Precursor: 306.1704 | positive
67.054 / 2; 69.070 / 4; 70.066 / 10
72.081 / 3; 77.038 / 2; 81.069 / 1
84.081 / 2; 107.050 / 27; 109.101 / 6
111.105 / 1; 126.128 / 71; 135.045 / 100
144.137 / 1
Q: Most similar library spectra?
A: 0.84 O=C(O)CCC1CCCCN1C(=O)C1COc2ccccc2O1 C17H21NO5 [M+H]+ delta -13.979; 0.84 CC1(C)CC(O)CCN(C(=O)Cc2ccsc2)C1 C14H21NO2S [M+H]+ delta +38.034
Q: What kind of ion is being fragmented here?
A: [M+H]+
Q: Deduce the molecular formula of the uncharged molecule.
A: C17H23NO4
Q: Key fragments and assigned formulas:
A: 135.045 C8H7O2+, 126.128 C8H16N+, 109.101 C8H13+, 107.050 C7H7O+, 72.081 C4H10N+, 70.066 C4H8N+, 69.070 C5H9+
Q: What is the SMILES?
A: CC1(C)CN(C(=O)Cc2ccc(C(=O)O)cc2)CC(C)(C)O1
Q: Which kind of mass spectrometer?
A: Bruker timsTOF Pro 2
Q: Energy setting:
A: 40 eV
Q: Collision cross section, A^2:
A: 176.8
